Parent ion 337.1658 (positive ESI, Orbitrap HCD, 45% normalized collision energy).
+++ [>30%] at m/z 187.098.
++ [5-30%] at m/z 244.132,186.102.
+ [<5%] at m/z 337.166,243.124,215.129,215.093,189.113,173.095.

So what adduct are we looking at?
[M+H]+
What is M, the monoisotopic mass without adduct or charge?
336.1586
Which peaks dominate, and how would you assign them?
243.124 C13H15N4O+, 187.098 C10H11N4+
Q: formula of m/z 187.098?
C10H11N4+
Proposed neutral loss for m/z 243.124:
C6H6O
Which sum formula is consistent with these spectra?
C19H20N4O2
Which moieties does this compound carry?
amide, benzene ring, pyridine, pyrazole
Top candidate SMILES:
CC(Oc1ccccc1)C(=O)NCc1cc(-c2ccncc2)nn1C
